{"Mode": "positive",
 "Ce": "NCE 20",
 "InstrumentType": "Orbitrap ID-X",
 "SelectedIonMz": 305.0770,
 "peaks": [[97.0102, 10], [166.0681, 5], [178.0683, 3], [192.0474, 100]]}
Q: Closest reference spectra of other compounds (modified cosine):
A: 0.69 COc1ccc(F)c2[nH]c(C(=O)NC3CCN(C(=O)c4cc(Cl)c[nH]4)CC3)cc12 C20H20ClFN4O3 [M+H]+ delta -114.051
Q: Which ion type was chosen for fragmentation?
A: [M+H]+
Q: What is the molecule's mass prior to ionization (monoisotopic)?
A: 304.0704
Q: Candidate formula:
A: C15H16N2OS2
Q: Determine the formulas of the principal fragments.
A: 192.0474 C10H10NOS+, 166.0681 C9H12NS+, 97.0102 C5H5S+
Q: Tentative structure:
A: CCc1cc2c(cc(C(=O)NCc3cccs3)n2C)s1
Q: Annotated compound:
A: 2-ETHYL-4-METHYL-N-[(THIOPHEN-2-YL)METHYL]-4H-THIENO[3,2-B]PYRROLE-5-CARBOXAMIDE
